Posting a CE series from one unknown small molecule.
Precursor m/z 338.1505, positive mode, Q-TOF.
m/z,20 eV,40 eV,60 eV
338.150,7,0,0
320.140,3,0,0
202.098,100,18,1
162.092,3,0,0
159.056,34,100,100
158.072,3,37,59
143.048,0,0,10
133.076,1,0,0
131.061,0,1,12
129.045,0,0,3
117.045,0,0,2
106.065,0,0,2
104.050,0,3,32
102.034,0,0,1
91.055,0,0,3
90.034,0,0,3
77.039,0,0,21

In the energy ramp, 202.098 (C11H12N3O+) starts as the base peak and 159.056 (C9H7N2O+) ends as it.
1. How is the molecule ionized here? [M+H]+
2. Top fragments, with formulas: 202.098 C11H12N3O+, 159.056 C9H7N2O+, 158.072 C9H8N3+, 143.048 C10H7O+, 131.061 C8H7N2+, 104.050 C7H6N+, 77.039 C6H5+
3. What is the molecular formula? C19H19N3O3
4. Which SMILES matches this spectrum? C1CN(C(=O)c2nn(C)c3ccccc23)C(CO)c2ccccc2O1
